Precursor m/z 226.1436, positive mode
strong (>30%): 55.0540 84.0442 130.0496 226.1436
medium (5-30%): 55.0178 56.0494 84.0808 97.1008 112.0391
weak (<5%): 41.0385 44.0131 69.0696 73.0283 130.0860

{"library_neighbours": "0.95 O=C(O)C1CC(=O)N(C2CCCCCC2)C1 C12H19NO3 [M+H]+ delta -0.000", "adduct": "[M+H]+", "formula": "C12H19NO3", "name": "1-(4-methylcyclohexyl)-5-oxopyrrolidine-3-carboxylic acid", "smiles": "CC1CCC(N2CC(C(=O)O)CC2=O)CC1", "instrument": "Orbitrap ID-X, MSn scans merged into one pseudo-MS2", "collision_energy": "merged NCE 20/30/40/60"}
